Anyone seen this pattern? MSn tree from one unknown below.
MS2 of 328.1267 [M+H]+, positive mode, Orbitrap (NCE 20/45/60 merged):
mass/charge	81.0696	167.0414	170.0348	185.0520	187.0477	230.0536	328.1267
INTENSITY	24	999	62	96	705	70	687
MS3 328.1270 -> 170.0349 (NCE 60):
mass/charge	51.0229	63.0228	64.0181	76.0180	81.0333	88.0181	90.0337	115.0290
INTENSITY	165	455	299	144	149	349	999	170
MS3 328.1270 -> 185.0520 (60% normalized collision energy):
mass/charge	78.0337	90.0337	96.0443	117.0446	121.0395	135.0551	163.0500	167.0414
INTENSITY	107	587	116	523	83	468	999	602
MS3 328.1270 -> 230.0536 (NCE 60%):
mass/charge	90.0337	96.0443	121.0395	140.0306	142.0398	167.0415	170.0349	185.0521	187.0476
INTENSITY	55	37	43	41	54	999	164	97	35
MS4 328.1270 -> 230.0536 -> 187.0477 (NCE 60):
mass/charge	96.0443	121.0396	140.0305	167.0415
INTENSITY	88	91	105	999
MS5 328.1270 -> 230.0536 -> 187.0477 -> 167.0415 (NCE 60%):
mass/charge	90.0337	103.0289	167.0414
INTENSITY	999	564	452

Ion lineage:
C15H17F3N3O2+ -(C6H13F3O)-> C9H4N3O+
C15H17F3N3O2+ -(C6H10O)-> C9H7F3N3O+ -(CHNO)-> C8H6F3N2+ -(FH)-> C8H5F2N2+
Question: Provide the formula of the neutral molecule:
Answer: C15H16F3N3O2
Question: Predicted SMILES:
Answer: O=C(NC1CCC(O)CC1)c1c(C(F)(F)F)nc2ccccn12
